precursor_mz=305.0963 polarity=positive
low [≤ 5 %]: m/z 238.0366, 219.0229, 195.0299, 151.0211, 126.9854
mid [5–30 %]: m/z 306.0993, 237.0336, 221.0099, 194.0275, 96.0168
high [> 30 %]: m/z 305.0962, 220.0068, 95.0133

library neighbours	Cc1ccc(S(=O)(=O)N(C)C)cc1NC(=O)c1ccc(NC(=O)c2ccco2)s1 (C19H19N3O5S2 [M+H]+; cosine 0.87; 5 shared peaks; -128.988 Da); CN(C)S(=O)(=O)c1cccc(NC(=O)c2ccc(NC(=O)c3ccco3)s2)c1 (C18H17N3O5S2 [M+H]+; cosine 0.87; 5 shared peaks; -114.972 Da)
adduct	[M+H]+
candidate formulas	C15H16N2O3S (+2.8 ppm), C14H21ClO3S (-3.2 ppm), C10H17ClN6OS (+5.6 ppm), C8H16F3N4O3P (-7.2 ppm); 59 CHNOPSFCl formulas within 10 ppm
formula	C15H16N2O3S
fragments	237.0336 C10H9N2O3S+; 220.0068 C10H6NO3S+; 194.0275 C9H8NO2S+; 95.0133 C5H3O2+
smiles	O=C(Nc1ccc(C(=O)NCC2CCC2)s1)c1ccco1
instrument	Bruker timsTOF Pro 2
collision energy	20/40/60 eV combined
ccs	175.2
